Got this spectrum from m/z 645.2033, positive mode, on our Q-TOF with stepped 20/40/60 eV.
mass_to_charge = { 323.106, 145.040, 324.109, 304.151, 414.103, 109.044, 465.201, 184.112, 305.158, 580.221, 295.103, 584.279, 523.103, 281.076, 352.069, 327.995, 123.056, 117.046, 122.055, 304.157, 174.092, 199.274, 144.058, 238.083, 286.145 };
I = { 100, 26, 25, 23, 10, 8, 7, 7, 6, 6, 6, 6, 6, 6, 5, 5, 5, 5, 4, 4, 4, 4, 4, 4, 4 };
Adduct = [2M+H]+
Formula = C16H11FN6O
Smiles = Fc1ccc(Cc2noc(-c3cccc(-n4cnnn4)c3)n2)cc1
